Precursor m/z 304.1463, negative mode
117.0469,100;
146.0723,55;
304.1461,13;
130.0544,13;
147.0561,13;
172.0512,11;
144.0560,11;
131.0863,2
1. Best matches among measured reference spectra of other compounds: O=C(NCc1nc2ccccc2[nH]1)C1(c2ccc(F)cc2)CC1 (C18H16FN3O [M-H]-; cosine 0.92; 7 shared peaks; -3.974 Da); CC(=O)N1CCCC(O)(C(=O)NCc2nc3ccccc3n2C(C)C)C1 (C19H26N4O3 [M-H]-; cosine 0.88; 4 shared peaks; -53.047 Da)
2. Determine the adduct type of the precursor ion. [M-H]-
3. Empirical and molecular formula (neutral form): C19H19N3O
4. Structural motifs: amide; benzene ring; imidazole
5. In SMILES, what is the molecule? c1cccc2[nH]c(CNC(=O)C3(c4cccc(C)c4)CC3)nc12
6. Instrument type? Bruker timsTOF Pro 2
7. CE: 40 eV
8. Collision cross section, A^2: 178.9
